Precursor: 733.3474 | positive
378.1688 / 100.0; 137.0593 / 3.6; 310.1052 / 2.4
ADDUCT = [2M+Na]+
FORMULA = C21H25NO4
PRECURSOR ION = C42H50N2NaO8+
FRAGMENTS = 137.0593 C8H9O2+
SMILES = COc1cc(CNC(=O)COc2ccccc2)ccc1OC1CCCC1
NAME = N-{[4-(cyclopentyloxy)-3-methoxyphenyl]methyl}-2-phenoxyacetamide
INSTRUMENT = Bruker timsTOF Pro 2
COLLISION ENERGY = 60 eV
CCS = 272.0
